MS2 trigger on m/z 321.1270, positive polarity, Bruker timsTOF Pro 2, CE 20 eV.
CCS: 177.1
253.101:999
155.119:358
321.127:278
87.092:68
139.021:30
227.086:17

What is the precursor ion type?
[M+H]+
Formula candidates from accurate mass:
C16H20N2O3S (+0.8 ppm), C9H20N8OS2 (-1.3 ppm), C11H21ClN6OS (+3.5 ppm), C10H21N6O2PS (+4.0 ppm), C13H19ClF2N4O (-5.7 ppm); 55 CHNOPSFCl formulas within 10 ppm
Best-fit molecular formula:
C16H20N2O3S
Annotated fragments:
253.101 C12H17N2O2S+, 155.119 C8H15N2O+, 87.092 C4H11N2+
Which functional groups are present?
amide; phenol; thioether; benzene ring; piperazine
Compound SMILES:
O=C(CSc1ccc(O)cc1)N1CCN(C(=O)C2CC2)CC1
